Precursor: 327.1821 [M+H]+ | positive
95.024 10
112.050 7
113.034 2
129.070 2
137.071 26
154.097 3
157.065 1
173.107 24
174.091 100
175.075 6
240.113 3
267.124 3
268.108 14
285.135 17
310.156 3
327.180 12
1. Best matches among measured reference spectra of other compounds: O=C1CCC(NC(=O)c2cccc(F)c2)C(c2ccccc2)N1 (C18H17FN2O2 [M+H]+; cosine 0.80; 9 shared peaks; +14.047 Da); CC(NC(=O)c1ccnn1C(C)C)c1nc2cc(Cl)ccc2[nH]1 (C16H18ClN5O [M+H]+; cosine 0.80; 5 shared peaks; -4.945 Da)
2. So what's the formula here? C18H22N4O2
3. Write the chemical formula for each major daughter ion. 285.135 C15H17N4O2+; 268.108 C15H14N3O2+; 174.091 C11H12NO+; 173.107 C11H13N2+; 154.097 C7H12N3O+; 137.071 C7H9N2O+; 112.050 C4H6N3O+; 95.024 C4H3N2O+
4. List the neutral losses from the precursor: C3H6 (propene) to 285.135
5. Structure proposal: CC(C)n1nccc1C(=O)NC1CCC(=O)NC1c1ccccc1
6. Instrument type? Orbitrap ID-X
7. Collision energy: NCE 20%
